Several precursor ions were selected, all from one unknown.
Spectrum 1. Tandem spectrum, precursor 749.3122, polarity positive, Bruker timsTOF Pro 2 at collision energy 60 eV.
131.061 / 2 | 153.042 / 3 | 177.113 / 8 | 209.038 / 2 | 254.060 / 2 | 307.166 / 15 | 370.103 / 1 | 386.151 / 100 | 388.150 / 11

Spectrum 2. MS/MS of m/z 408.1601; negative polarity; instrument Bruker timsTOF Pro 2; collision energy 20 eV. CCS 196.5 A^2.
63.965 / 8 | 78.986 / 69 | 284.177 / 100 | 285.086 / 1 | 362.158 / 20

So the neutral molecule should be 363.1615 from 749.3122 as [2M+Na]+, 363.1619 from 408.1601 as [M+HCOO]-.
Based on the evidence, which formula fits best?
C18H25N3O3S
Product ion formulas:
from the [2M+Na]+ precursor, 386.151 C18H25N3NaO3S+; 153.042 C8H6N2Na+
Give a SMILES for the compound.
CS(=O)(=O)N(CC(=O)NC1CCCCCCC1)c1cccc(C#N)c1
